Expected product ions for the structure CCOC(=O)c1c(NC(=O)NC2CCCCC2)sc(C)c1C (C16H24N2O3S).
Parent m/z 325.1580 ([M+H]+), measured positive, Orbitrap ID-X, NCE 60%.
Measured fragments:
154.0320 100
126.0370 25
99.0260 5
180.0116 3
93.0570 3
55.0540 3
92.0491 3
65.0383 2
